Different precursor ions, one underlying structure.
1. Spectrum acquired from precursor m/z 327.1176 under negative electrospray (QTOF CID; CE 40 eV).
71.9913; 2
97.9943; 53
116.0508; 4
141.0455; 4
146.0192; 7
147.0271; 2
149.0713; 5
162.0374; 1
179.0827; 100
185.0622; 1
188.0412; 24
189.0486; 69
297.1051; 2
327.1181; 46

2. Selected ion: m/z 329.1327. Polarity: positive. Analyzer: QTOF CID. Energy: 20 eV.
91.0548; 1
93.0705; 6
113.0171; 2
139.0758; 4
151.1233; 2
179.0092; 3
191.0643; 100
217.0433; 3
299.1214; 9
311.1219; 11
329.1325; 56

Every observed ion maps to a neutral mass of 328.1249 from 327.1176 as [M-H]-, 328.1254 from 329.1327 as [M+H]+.
Which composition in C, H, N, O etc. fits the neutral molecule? C18H20N2O2S. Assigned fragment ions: from the [M+H]+ precursor, 311.1219 C18H19N2OS+; 299.1214 C17H19N2OS+; 191.0643 C10H11N2S+; 139.0758 C8H11O2+; 93.0705 C7H9+. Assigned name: N-(4-benzyl-1,3-thiazol-2-yl)-6-oxaspiro[2.5]octane-1-carboxamide. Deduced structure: O=C(Nc1nc(Cc2ccccc2)cs1)C1CC12CCOCC2.
